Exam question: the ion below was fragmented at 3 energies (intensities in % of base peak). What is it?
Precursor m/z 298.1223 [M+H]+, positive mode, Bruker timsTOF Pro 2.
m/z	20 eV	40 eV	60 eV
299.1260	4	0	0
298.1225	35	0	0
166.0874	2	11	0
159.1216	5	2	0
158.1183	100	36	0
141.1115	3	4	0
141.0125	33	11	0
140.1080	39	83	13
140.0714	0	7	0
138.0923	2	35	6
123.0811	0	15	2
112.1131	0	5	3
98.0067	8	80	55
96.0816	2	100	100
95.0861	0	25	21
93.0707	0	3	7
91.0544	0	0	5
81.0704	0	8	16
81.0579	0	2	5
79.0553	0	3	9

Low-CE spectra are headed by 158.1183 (C8H16NO2+); high-CE spectra are headed by 96.0816 (C6H10N+).
Fragments: 166.0874 C9H12NO2+; 158.1183 C8H16NO2+; 141.0125 C5H5N2OS+; 140.1080 C8H14NO+; 138.0923 C8H12NO+; 123.0811 C8H11O+; 98.0067 C4H4NS+; 96.0816 C6H10N+
Formula: C13H19N3O3S
Smiles: O=C(O)CCC1CCCN(C(=O)NCc2cscn2)C1
